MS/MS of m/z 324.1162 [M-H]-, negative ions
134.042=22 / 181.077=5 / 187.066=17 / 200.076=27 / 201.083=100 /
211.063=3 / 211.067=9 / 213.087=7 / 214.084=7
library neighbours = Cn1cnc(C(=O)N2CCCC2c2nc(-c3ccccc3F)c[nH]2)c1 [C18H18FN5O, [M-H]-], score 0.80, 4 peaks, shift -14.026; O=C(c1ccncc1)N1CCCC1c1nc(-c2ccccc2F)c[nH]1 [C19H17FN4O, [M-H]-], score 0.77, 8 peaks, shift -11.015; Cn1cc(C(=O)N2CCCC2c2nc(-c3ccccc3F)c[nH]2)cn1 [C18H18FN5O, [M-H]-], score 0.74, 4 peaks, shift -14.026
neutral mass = 325.1227
candidate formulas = C12H22Cl2FN5 (-0.5 ppm), C15H17F2N3O3 (-1.0 ppm), C10H18ClF2N7O (+1.6 ppm), C18H16FN3O2 (+2.5 ppm), C16H24NO2PS (-9.4 ppm); 48 CHNOPSFCl formulas within 10 ppm
formula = C18H16FN3O2
groups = amide, benzene ring, pyrrolidine, furan, imidazole, aryl fluoride
smiles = c1ccoc1C(=O)N1CCCC1c1nc(-c2ccccc2F)c[nH]1
instrument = Bruker timsTOF Pro 2
collision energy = 60 eV
ccs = 177.5
